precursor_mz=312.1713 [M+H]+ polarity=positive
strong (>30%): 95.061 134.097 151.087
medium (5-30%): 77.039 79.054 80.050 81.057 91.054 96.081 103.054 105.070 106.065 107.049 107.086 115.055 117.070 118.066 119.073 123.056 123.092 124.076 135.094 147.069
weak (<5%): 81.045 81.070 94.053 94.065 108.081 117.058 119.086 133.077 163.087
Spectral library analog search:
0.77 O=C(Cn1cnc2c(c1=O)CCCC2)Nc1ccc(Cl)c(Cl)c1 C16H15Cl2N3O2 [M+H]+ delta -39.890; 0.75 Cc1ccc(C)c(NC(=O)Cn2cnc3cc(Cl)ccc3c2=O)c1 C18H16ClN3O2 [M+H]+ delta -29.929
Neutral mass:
311.1634
Which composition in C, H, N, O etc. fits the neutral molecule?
C18H21N3O2
Which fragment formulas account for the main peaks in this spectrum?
151.087 C8H11N2O+, 134.097 C9H12N+, 95.061 C5H7N2+, 91.054 C7H7+, 77.039 C6H5+
Proposed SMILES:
Cc1ccc(C)c(NC(=O)Cn2cnc3c(c2=O)CCCC3)c1
Which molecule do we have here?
N-(2,5-dimethylphenyl)-2-(4-oxo-3,4,5,6,7,8-hexahydroquinazolin-3-yl)acetamide
Instrument:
Bruker timsTOF Pro 2
Collision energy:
60 eV
Collision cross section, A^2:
179.0
